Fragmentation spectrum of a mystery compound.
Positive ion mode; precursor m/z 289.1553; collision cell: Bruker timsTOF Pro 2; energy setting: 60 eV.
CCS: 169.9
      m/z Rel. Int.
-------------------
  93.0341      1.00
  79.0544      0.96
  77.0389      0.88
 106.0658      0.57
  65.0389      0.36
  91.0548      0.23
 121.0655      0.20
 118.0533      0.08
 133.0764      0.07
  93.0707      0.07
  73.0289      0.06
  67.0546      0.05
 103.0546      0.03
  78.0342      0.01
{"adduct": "[M+H]+", "formula": "C16H20N2O3", "rdbe": "8", "smiles": "CCc1cccc(C(=O)NC2C3CCC(C3)C2C(=O)O)n1"}
